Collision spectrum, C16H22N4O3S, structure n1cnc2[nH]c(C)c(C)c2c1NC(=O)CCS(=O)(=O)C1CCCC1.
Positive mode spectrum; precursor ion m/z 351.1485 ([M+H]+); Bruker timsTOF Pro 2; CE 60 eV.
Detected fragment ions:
#m/z	Relative	Annotation
146.072	1000	C8H8N3+
163.099	972	C8H11N4+
175.099	182	C9H11N4+
119.061	125
164.093	107
162.091	56
136.087	39
92.050	36
